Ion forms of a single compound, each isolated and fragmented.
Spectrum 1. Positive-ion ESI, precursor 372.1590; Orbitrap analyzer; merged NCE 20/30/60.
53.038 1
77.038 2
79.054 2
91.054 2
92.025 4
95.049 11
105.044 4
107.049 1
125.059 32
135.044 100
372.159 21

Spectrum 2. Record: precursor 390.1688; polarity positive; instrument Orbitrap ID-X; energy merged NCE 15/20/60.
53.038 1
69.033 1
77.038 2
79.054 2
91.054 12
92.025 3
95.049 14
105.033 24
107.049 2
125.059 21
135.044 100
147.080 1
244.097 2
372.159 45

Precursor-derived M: 389.1623 from 372.1590 as [M+H-H2O]+, 389.1615 from 390.1688 as [M+H]+.
{"formula": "C24H23NO4", "fragments": "from the [M+H-H2O]+ precursor, 135.044 C8H7O2+, 95.049 C6H7O+, 92.025 C6H4O+", "smiles": "CCC(Oc1cccc(NC(=O)c2cccc(OC)c2)c1)C(=O)c1ccccc1", "name": "N-[3-(1-benzoylpropoxy)phenyl]-3-methoxybenzamide"}
